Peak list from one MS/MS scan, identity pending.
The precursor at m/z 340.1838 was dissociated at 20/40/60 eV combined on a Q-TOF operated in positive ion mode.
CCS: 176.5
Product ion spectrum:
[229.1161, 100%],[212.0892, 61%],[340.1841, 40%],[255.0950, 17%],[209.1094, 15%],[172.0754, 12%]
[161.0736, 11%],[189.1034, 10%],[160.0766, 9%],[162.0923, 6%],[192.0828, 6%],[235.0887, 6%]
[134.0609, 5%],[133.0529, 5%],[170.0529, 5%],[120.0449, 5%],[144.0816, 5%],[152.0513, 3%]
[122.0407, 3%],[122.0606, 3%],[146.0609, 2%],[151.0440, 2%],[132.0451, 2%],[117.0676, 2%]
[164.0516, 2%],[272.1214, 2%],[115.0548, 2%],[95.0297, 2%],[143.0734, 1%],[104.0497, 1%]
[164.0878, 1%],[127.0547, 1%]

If [M+H]+ is correct, the neutral compound is 340.1838 - 1.0073 = 339.1765 Da.
Q: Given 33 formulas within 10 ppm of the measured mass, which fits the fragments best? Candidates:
C12H21N9O3 -0.6 ppm, 93%
C17H23F2N3O2 +2.0 ppm, 100%
C20H22FN3O +5.4 ppm, 96%
Final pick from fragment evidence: C17H23F2N3O2, at +2.0 ppm, RDBE 7.
Here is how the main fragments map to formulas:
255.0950 C12H13F2N2O2+, loss of C5H11N
235.0887 C12H12FN2O2+, loss of C5H12FN
229.1161 C11H15F2N2O+, loss of C6H9NO
212.0892 C11H12F2NO+, loss of C6H12N2O
172.0754 C11H10NO+, loss of C6H14F2N2O
120.0449 C7H6NO+, loss of C10H18F2N2O
Formula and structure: C17H23F2N3O2; CC1(NC(=O)NC2CCN(c3ccccc3OC(F)F)C2)CCC1
